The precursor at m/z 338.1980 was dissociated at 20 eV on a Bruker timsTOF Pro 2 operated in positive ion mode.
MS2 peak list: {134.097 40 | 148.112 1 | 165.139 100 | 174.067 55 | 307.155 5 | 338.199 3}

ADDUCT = [M+H]+
FORMULA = C19H23N5O
SMILES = CN(Cc1cccc(N(C)C)c1)Cc1c(O)nnn1-c1ccccc1
